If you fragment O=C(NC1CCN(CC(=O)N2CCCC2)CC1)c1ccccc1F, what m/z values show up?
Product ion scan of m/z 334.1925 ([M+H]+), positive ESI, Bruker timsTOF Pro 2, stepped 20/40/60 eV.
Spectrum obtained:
LARGE (30-100%): 123.0246 [C7H4FO+]	192.0826 [C11H11FNO+]	235.1245 [C13H16FN2O+]	334.1931 [C18H25FN3O2+]
MEDIUM (5-30%): 95.0296 [C6H4F+]	96.0813 [C6H10N+]
SMALL (0-5%): 84.0808 [C5H10N+]	195.1495 [C11H19N2O+]	206.0978 [C12H13FNO+]
CCS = 185.3
